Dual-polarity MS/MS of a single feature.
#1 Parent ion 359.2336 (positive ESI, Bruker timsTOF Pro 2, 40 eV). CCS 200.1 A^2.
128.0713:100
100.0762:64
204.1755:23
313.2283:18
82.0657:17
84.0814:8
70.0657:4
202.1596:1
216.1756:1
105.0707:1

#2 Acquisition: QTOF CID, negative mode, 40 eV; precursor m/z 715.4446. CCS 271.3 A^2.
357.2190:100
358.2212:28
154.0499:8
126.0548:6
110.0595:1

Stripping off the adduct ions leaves 358.2263 from 359.2336 as [M+H]+; 358.2259 from 715.4446 as [2M-H]-.
- Anyone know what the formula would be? C21H30N2O3
- Note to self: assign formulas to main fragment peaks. from the [2M-H]- precursor, 357.2190 C21H29N2O3-, 154.0499 C7H8NO3-, 126.0548 C6H8NO2-
- Annotated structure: Cc1ccc(CCC2CCN(C(=O)CN3CCCC3C(=O)O)CC2)cc1
